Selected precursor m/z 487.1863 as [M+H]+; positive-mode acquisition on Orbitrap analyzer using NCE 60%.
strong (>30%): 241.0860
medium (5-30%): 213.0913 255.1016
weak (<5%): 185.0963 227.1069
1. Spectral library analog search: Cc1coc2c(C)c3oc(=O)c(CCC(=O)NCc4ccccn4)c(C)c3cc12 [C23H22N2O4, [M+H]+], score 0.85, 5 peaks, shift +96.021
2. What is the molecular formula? C28H26N2O6
3. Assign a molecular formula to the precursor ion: C28H27N2O6+
4. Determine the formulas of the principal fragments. 255.1016 C16H15O3+; 241.0860 C15H13O3+; 213.0913 C14H13O2+
5. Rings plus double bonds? 17
6. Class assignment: Coumarins and derivatives
7. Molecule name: EiM07-28450
8. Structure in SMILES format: Cc1oc2cc3oc(=O)c(CCC(=O)NC(Cc4c[nH]c5ccccc45)C(=O)O)c(C)c3cc2c1C
